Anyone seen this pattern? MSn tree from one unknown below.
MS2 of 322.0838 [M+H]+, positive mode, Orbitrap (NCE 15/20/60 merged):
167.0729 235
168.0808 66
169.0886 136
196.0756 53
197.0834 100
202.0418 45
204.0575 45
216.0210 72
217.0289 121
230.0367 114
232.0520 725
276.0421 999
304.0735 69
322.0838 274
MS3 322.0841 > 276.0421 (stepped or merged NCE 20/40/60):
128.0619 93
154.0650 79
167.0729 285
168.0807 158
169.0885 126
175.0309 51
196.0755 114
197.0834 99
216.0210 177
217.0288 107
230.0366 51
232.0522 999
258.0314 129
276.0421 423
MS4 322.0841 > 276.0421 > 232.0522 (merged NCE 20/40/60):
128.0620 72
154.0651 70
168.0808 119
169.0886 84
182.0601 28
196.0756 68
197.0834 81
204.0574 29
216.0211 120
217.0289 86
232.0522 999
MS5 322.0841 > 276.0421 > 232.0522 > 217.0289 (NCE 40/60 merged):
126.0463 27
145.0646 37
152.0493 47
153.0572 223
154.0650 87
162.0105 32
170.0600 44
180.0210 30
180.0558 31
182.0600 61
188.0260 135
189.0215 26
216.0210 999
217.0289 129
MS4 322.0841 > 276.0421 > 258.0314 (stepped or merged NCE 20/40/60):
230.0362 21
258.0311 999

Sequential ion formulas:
C16H17ClNO4+ -(C2H6O)-> C14H11ClNO3+ -(CO2)-> C13H11ClNO+ -(CH3)-> C12H8ClNO+
C16H17ClNO4+ -(C2H6O)-> C14H11ClNO3+ -(H2O)-> C14H9ClNO2+
- State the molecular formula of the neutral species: C16H16ClNO4
- Name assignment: 4-Chloro-2-(4-(ethoxycarbonyl)-1,5-dimethyl-1H-pyrrol-2-yl)benzoic acid
- Elucidated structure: CCOC(=O)c1cc(-c2cc(Cl)ccc2C(=O)O)n(C)c1C
